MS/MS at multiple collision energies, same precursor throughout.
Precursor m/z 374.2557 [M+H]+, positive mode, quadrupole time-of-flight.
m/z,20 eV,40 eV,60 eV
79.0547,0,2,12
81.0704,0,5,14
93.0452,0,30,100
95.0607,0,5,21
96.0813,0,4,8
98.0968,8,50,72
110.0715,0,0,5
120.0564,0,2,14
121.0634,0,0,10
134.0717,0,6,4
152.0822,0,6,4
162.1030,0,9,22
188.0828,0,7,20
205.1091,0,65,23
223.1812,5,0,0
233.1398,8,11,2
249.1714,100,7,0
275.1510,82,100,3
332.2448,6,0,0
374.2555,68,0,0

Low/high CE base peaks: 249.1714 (C13H21N4O+) / 93.0452 (C5H5N2+).
1. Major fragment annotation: 275.1510 C14H19N4O2+, 249.1714 C13H21N4O+, 233.1398 C12H17N4O+, 205.1091 C10H13N4O+, 188.0828 C10H10N3O+, 162.1030 C9H12N3+, 121.0634 C8H9O+, 120.0564 C6H6N3+
2. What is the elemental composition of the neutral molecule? C20H31N5O2
3. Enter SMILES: N(Cc1cncnc1)(C(C)=O)C1CCCN(C(=O)NCC2CCCC2)CC1
